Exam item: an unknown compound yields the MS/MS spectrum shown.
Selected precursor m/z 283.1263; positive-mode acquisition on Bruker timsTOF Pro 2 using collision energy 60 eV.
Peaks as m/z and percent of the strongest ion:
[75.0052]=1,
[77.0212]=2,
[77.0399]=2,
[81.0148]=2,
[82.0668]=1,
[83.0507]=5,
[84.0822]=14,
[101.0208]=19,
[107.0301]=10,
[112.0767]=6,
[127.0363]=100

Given [M+H]+, one obtains M = 283.1263 - 1.0073 = 282.1190 Da.
Only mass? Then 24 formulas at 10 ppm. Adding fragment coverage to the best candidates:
C14H16F2N2O2 +3.7 ppm, 100%
C14H19FN2OS -4.2 ppm, 98%
C7H13F3N8O +9.2 ppm, 94%
Best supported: C14H16F2N2O2, mass error +3.7 ppm, RDBE 7.
What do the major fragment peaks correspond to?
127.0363 C7H5F2+, loss of C7H12N2O2
112.0767 C6H10NO+, loss of C8H7F2NO
84.0822 C5H10N+, loss of C9H7F2NO2
83.0507 C5H7O+, loss of C9H10F2N2O
Bond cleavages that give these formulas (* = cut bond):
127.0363 *Cc1ccc(F)c(F)c1
84.0822 *C1CN(*)CC1C
The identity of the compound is CC1CN(C(=O)Cc2ccc(F)c(F)c2)CC1C(N)=O, formula C14H16F2N2O2.
